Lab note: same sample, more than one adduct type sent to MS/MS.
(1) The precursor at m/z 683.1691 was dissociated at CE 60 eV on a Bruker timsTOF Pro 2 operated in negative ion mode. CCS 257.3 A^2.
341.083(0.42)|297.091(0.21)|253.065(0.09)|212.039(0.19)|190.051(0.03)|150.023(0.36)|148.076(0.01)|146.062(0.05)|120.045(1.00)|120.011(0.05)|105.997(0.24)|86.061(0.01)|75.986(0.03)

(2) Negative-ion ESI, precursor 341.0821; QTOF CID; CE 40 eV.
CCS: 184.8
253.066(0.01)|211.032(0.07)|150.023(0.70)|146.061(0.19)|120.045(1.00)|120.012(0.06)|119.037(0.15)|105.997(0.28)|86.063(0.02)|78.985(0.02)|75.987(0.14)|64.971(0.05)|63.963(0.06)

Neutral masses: 342.0882 from 683.1691 as [2M-H]-, 342.0894 from 341.0821 as [M-H]-.
Formula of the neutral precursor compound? C14H18N2O6S
Assign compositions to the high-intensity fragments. from the [2M-H]- precursor, 297.091 C13H17N2O4S-, 212.039 C9H10NO3S-, 150.023 C4H8NO3S-, 120.045 C7H6NO-, 105.997 C2H4NO2S-
SMILES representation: O=C(O)c1ccc(C(=O)NCCS(=O)(=O)N2CCOCC2)cc1
